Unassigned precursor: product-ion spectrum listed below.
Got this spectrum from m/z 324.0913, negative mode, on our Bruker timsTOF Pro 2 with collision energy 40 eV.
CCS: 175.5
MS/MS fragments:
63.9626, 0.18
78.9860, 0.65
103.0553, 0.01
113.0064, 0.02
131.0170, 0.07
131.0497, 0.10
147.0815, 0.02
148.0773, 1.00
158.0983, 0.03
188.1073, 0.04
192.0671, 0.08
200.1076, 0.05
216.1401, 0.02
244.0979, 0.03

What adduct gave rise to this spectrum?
[M-H]-
Which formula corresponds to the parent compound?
C15H19NO5S
Identify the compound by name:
4-{2-[(3-methyl-1,1-dioxo-1lambda6-thiolan-3-yl)carbamoyl]ethyl}benzoic acid
SMILES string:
CC1(NC(=O)CCc2ccc(C(=O)O)cc2)CCS(=O)(=O)C1
